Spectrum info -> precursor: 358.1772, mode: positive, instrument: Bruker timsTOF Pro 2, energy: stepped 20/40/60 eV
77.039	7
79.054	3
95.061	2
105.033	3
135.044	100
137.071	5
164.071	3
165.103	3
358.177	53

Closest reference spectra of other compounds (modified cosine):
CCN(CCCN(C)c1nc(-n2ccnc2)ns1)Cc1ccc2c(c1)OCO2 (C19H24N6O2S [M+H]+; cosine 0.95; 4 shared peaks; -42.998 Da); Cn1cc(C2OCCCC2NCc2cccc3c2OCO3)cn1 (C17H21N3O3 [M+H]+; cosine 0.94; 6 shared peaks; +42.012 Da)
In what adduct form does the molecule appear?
[M+H]+
Which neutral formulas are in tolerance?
C16H30ClF2NOS (-1.5 ppm), C19H23N3O4 (+3.0 ppm), C17H20FN7O (-4.0 ppm), C24H23NO2 (-8.3 ppm), C16H25ClFN5O (-9.1 ppm); 53 CHNOPSFCl formulas within 10 ppm
From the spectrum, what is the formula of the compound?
C19H23N3O4
Annotate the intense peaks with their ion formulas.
137.071 C7H9N2O+; 135.044 C8H7O2+; 105.033 C7H5O+; 77.039 C6H5+
Structure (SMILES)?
CN(Cc1ccc2c(c1)OCO2)C(=O)C1CCCOC1c1ccnn1C
Identity:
(2R,3R)-N-[(1,3-dioxaindan-5-yl)methyl]-N-methyl-2-(1-methyl-1H-pyrazol-5-yl)oxane-3-carboxamide
